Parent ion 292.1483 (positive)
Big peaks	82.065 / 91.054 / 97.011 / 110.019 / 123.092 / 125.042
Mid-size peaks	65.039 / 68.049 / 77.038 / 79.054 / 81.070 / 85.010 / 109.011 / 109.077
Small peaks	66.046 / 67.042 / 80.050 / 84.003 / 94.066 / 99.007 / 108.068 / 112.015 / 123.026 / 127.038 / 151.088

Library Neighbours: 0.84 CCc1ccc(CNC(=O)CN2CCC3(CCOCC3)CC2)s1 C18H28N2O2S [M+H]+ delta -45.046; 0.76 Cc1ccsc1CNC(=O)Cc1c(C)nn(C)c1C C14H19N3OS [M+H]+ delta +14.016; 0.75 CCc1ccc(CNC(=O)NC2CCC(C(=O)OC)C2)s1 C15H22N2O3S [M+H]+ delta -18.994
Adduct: [M+H]+
Neutral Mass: 291.1405
Formula: C15H21N3OS
Fragments: 125.042 C7H9S+; 123.092 C7H11N2+; 110.019 C6H6S+; 109.077 C6H9N2+; 109.011 C6H5S+; 97.011 C5H5S+; 85.010 C4H5S+; 84.003 C4H4S+
Smiles: CCc1ccc(CNC(=O)Cc2c(C)nn(C)c2C)s1
Name: N-[(5-ethylthiophen-2-yl)methyl]-2-(1,3,5-trimethyl-1H-pyrazol-4-yl)acetamide
Instrument: Bruker timsTOF Pro 2
Collision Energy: 60 eV
Ccs: 176.5
